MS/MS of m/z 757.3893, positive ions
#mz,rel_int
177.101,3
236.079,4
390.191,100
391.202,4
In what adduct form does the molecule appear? [2M+Na]+. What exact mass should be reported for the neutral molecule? 367.2008. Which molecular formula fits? C20H25N5O2. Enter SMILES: CN1CC2C(CCCN2C(=O)NCCc2ccc(-n3cccn3)cc2)C1=O. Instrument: Bruker timsTOF Pro 2. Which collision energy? 40 eV. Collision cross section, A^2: 257.1.
